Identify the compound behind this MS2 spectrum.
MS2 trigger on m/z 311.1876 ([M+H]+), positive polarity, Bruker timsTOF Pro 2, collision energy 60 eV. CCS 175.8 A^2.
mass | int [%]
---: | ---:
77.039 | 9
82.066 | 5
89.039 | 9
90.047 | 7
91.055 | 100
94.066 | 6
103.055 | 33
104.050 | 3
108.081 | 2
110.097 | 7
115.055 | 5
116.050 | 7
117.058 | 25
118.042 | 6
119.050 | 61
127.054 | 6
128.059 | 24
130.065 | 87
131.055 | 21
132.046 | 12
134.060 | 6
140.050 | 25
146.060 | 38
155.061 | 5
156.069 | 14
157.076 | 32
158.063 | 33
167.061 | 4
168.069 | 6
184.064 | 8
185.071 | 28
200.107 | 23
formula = C18H22N4O
smiles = CN1CC2(CCN(C(=O)c3ccccc3Cn3cccn3)C2)C1
